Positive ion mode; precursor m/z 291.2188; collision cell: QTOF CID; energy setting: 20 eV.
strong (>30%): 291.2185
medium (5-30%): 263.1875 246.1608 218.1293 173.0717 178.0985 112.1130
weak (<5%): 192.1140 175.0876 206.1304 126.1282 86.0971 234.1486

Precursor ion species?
[M+H]+
Empirical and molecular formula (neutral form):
C16H26N4O
Deduced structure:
CCN(CC)C1CCN(c2ncccc2C(=O)N(C)C)C1
